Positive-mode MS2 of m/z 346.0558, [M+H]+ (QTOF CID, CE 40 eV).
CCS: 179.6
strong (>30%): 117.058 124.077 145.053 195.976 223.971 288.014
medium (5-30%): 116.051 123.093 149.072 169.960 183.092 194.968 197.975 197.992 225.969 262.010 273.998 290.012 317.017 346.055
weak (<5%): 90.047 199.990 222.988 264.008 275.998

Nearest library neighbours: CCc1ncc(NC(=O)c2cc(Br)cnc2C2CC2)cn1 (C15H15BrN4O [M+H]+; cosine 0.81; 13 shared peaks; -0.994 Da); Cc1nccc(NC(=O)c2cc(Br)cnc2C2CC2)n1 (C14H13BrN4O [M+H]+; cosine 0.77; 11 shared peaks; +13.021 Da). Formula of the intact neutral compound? C16H16BrN3O. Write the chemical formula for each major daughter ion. 288.014 C13H11BrN3+; 223.971 C9H7BrNO+; 195.976 C8H7BrN+; 145.053 C9H7NO+; 117.058 C8H7N+. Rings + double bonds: 10. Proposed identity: 5-bromo-2-cyclopropyl-N-(2,6-dimethylpyridin-4-yl)pyridine-3-carboxamide. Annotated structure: Cc1cc(NC(=O)c2cc(Br)cnc2C2CC2)cc(C)n1.
